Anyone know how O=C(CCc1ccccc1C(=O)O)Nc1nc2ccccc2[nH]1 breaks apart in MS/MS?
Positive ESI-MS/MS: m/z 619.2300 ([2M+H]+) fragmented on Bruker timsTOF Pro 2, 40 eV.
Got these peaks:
s [30-100%]	310.1193
m [5-30%]	134.0721, 292.1093
w [0-5%]	160.0511
